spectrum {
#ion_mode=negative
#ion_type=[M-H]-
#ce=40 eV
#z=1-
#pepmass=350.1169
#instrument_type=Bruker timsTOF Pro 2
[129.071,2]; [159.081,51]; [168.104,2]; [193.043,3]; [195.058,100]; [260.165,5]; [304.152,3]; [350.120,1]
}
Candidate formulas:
C10H24Cl2FN5O3 (+0.4 ppm), C18H22ClNO4 (+1.3 ppm), C15H23ClFNO5 (-2.0 ppm), C12H17N9O2S (+4.5 ppm), C11H21N5O6S (+8.3 ppm); 73 CHNOPSFCl formulas within 10 ppm
Suggest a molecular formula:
C18H22ClNO4
Determine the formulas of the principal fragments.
195.058 C11H12ClO-; 159.081 C11H11O-
Compute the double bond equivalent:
8
What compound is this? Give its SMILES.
c1cc(Cl)ccc1C1(C(=O)N2CCC(C)(C(=O)O)C2)CCOCC1
Name:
1-[4-(4-chlorophenyl)oxane-4-carbonyl]-3-methylpyrrolidine-3-carboxylic acid
